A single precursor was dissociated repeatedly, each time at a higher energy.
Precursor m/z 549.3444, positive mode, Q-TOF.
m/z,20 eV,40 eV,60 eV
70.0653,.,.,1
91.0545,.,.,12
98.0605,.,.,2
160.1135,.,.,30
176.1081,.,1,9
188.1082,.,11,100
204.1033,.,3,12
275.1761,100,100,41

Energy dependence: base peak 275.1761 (C16H23N2O2+) at low CE -> 188.1082 (C12H14NO+) at high CE.
{"adduct": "[2M+H]+", "fragments": "275.1761 C16H23N2O2+; 204.1033 C12H14NO2+; 188.1082 C12H14NO+; 160.1135 C11H14N+; 91.0545 C7H7+", "formula": "C16H22N2O2", "smiles": "CC(C)C(=O)NCc1ccc(C(=O)N2CCCC2)cc1", "name": "2-methyl-N-{[4-(pyrrolidine-1-carbonyl)phenyl]methyl}propanamide"}
